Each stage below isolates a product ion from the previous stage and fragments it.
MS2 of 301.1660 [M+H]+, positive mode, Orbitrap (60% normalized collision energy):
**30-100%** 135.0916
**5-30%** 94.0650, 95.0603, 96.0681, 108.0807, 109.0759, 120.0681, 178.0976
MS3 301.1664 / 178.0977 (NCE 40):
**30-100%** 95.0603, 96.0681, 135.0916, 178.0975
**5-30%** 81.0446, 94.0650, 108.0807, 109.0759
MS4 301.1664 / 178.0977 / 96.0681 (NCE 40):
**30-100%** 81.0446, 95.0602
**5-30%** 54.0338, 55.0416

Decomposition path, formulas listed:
C16H21N4O2+, minus C7H9NO gives C9H12N3O+, minus C4H4NO gives C5H8N2+
formula	C16H20N4O2
smiles	COc1cccc(NC(=O)NC2CCCc3nn(C)cc32)c1
